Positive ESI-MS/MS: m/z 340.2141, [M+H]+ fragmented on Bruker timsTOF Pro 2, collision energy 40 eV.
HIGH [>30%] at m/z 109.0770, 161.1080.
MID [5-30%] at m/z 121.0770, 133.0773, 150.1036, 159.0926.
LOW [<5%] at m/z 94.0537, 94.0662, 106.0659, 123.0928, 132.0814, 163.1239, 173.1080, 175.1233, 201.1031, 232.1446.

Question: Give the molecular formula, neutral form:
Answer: C19H25N5O
Question: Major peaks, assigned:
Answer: 161.1080 C10H13N2+; 159.0926 C10H11N2+; 150.1036 C8H12N3+; 121.0770 C7H9N2+; 109.0770 C6H9N2+
Question: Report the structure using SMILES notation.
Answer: c12c(ncn1C)CN(CC(=O)N1CCN(c3ccccc3)CC1)CC2
